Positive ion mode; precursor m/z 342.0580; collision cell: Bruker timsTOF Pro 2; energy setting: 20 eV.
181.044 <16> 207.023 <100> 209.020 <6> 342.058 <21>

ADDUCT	[M+H]+
FORMULA	C13H15N3O4S2
FRAGMENTS	207.023 C9H7N2O2S+, 181.044 C8H9N2OS+
SMILES	COc1ccc2nc(NC(=O)NC3CCS(=O)(=O)C3)sc2c1
